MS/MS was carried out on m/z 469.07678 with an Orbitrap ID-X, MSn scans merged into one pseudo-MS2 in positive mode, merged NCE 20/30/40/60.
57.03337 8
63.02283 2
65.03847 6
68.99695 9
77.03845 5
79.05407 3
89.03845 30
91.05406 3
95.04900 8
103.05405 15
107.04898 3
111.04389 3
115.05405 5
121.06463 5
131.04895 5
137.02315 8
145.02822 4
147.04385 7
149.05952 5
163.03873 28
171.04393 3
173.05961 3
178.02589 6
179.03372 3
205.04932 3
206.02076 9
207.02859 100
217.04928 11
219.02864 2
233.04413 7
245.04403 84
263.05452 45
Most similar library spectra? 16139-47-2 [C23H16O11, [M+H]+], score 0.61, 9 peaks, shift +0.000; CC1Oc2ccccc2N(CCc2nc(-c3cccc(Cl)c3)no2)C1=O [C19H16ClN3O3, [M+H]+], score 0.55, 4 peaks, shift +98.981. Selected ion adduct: [M+H]+. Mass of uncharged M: 468.0693. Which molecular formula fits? C23H16O11. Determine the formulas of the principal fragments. 263.05452 C13H11O6+, 245.04403 C13H9O5+, 217.04928 C12H9O4+, 207.02859 C10H7O5+, 206.02076 C10H6O5+, 163.03873 C9H7O3+, 103.05405 C8H7+, 68.99695 C3HO2+. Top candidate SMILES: O=C(O)c1cc(=O)c2c(OCC(O)COc3cccc4oc(C(=O)O)cc(=O)c34)cccc2o1. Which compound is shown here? cromolyn.
